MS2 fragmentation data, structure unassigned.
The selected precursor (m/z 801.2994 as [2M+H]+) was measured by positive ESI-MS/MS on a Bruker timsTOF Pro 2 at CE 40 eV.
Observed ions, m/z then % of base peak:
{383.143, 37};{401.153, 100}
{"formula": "C21H24N2O4S", "name": "1-[3-(1,2,3,4-tetrahydroquinoline-1-carbonyl)benzenesulfonyl]piperidin-3-ol", "smiles": "O=C(c1cccc(S(=O)(=O)N2CCCC(O)C2)c1)N1CCCc2ccccc21"}
